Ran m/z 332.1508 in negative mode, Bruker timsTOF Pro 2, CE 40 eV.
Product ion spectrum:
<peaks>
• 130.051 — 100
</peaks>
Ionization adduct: [M-H]-
Formulas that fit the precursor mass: C19H27NS2 (-1.2 ppm), C18H23NO5 (+1.4 ppm), C13H23F4NO4 (+5.3 ppm), C12H25F2NO7 (-5.5 ppm), C9H22F3N7OS (+6.6 ppm); 37 CHNOPSFCl formulas within 10 ppm
Molecular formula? C18H23NO5
Single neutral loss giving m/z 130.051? C13H14O2
Candidate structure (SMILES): COc1ccc2c(c1)CCCC2CC(=O)N1CCOC(C(=O)O)C1
